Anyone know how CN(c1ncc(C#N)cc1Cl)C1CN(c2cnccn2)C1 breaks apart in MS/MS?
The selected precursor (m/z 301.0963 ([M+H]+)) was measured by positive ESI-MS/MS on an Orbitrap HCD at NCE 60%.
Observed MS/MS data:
{mz=80.049 int=14; mz=81.044 int=9; mz=93.044 int=6; mz=96.055 int=16; mz=97.039 int=16; mz=107.060 int=75; mz=108.055 int=15; mz=117.044 int=7; mz=133.063 int=15; mz=134.071 int=100; mz=135.055 int=17; mz=135.079 int=18; mz=155.000 int=8; mz=170.071 int=8; mz=180.032 int=6; mz=190.017 int=5; mz=191.024 int=10; mz=192.032 int=52; mz=206.048 int=14}
